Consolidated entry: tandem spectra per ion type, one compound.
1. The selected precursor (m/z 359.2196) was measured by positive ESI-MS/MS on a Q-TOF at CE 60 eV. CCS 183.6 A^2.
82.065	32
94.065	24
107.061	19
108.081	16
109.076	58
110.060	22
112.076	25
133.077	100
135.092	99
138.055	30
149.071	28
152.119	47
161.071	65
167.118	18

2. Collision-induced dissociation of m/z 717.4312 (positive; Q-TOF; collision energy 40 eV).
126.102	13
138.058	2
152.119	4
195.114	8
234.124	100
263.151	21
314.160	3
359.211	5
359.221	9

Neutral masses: 358.2123 from 359.2196 as [M+H]+; 358.2120 from 717.4312 as [2M+H]+.
What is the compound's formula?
C18H26N6O2
Product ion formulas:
from the [2M+H]+ precursor, 263.151 C13H19N4O2+, 234.124 C12H16N3O2+, 195.114 C10H15N2O2+, 152.119 C8H14N3+, 126.102 C6H12N3+
Q: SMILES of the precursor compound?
CCN1C(=O)CC(C(=O)N(C)CCn2cccn2)C1c1cnn(C)c1C
